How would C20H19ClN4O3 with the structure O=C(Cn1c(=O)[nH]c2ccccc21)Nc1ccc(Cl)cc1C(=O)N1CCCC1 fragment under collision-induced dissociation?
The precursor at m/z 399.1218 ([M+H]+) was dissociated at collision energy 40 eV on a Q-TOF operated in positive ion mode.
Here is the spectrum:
72.0814 | 0.07; 119.0607 | 0.13; 147.0560 | 1.00; 154.0056 | 0.05; 328.0486 | 0.12
